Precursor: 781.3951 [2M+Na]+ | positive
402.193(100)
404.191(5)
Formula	C20H30ClN3O2
Instrument	Bruker timsTOF Pro 2
Collision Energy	20/40/60 eV combined
Ccs	287.3
